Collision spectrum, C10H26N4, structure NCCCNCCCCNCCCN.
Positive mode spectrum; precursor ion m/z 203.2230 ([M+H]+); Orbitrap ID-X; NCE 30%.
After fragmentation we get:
58.0650 11 C3H8N+
72.0806 6 C4H10N+
84.0807 16 C5H10N+
112.1120 100 C7H14N+
129.1386 39 C7H17N2+
